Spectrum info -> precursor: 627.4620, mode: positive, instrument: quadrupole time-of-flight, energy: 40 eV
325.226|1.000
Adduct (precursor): [2M+Na]+. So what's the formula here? C19H30N2O. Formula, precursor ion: C38H60N4NaO2+. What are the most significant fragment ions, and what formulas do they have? 325.226 C19H30N2NaO+.
